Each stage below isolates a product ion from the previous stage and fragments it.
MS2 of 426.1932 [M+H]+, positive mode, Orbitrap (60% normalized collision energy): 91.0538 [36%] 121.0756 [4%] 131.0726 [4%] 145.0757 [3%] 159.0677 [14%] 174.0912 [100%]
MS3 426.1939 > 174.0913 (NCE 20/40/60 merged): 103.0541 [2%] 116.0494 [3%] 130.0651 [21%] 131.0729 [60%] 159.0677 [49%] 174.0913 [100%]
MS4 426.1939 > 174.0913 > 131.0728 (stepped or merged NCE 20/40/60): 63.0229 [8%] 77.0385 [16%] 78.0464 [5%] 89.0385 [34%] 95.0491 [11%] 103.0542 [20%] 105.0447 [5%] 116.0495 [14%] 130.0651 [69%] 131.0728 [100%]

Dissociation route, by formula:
C24H29ClN3O2+ -(C13H17ClN2O)-> C11H12NO+ -(C2H3O)-> C9H9N+
Neutral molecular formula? C24H28ClN3O2
Structural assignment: COc1ccc2c(c1)c(CN1CCC(C(=O)NCc3ccccc3Cl)CC1)cn2C
So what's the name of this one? N-[(2-CHLOROPHENYL)METHYL]-1-[(5-METHOXY-1-METHYL-1H-INDOL-3-YL)METHYL]PIPERIDINE-4-CARBOXAMIDE
